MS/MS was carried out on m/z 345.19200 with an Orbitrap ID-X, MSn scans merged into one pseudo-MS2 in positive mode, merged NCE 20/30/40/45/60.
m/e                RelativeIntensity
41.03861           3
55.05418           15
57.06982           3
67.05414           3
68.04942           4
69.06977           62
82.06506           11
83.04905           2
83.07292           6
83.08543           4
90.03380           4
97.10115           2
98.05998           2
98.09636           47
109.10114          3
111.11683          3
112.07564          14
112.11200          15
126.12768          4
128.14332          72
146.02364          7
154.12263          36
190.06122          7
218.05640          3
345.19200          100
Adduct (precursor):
[M+H]+
Monoisotopic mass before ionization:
344.1848
Predicted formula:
C18H24N4O3
Number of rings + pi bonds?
9
Structure, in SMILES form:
CC1CCN(C(=O)Nc2ccc(C3=NNC(=O)CO3)cc2)CC1(C)C
